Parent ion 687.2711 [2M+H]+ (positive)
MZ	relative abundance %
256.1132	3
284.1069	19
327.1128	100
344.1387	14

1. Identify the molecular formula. C13H21N5O4S
2. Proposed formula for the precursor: C26H43N10O8S2+
3. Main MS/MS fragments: 344.1387 C13H22N5O4S+
4. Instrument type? Bruker timsTOF Pro 2
5. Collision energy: 40 eV
6. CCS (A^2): 243.5
